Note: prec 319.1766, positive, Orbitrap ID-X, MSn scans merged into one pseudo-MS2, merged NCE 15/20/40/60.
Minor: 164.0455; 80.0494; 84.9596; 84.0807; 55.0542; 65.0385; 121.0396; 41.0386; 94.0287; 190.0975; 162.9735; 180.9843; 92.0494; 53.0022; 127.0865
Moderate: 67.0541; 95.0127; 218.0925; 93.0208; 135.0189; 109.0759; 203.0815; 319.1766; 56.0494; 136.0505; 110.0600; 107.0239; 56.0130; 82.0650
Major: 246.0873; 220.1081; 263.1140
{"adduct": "[M+H]+", "candidate_formulas": "C16H22N4O3 (+0.4 ppm), C9H22N10OS (-1.7 ppm), C13H26ClF3N2O (+2.4 ppm), C10H23N8O2P (+3.7 ppm); 14 CHNOPSFCl formulas within 5 ppm", "formula": "C16H22N4O3", "precursor_ion": "C16H23N4O3+", "fragments": "263.1140 C12H15N4O3+; 246.0873 C12H12N3O3+; 220.1081 C11H14N3O2+; 218.0925 C11H12N3O2+; 67.0541 C5H7+", "neutral_losses": "C4H8 (butene) to 263.1140", "smiles": "CC(C)(C)NC(=O)N1CCC(c2nnc(-c3ccco3)o2)CC1"}
